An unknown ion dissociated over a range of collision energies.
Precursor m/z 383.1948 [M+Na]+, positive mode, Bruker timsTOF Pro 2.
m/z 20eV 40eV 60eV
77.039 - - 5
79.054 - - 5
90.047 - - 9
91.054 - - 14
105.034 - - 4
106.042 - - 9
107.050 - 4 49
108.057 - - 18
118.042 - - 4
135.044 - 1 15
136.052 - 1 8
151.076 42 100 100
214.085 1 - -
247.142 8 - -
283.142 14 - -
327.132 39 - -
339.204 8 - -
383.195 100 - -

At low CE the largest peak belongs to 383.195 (C20H28N2NaO4+); by high CE, 151.076 (C9H11O2+) is largest.
Question: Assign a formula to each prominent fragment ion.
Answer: 327.132 C16H20N2NaO4+, 283.142 C15H20N2NaO2+, 151.076 C9H11O2+, 135.044 C8H7O2+, 108.057 C7H8O+, 107.050 C7H7O+, 91.054 C7H7+
Question: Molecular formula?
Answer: C20H28N2O4
Question: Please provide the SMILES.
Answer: COc1ccc(COC(=O)c2cc(C(C)C)n(C(C)(C)C)n2)cc1OC
